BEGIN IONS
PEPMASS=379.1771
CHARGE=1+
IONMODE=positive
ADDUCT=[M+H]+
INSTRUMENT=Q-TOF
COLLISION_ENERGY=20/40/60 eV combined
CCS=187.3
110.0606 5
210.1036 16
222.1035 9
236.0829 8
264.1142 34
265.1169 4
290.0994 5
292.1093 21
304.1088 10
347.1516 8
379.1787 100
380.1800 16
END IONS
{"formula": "C21H22N4O3", "smiles": "COCCN1CC(C(=O)Nc2cccc(-c3nc4ccccc4[nH]3)c2)CC1=O", "name": "N-[3-(1H-1,3-benzodiazol-2-yl)phenyl]-1-(2-methoxyethyl)-5-oxopyrrolidine-3-carboxamide"}
